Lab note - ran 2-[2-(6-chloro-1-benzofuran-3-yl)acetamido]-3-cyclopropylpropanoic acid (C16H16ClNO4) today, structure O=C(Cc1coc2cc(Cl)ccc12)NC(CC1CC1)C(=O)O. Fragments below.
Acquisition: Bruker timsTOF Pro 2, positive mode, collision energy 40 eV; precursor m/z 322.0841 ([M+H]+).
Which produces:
strong (>30%): 84.081 165.011
medium (5-30%): 67.055
weak (<5%): 95.050 101.039 102.047 113.061 130.088 137.017 205.006
CCS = 174.8
